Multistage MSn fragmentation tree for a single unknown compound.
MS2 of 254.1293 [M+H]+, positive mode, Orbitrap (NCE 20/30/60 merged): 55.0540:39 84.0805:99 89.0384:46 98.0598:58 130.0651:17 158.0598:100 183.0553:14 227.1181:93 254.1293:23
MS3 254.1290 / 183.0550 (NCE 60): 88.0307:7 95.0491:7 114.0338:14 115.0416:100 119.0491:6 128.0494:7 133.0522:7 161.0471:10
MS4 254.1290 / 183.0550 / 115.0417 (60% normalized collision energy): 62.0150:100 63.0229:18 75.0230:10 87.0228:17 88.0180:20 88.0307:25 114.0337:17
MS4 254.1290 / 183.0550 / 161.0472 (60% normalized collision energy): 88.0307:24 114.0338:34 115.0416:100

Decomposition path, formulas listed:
C15H16N3O+, minus C4H9N gives C11H7N2O+, minus C3H2NO gives C8H5N+
FORMULA: C15H15N3O
SMILES: N#CCn1c(C(=O)N2CCCC2)cc2ccccc21
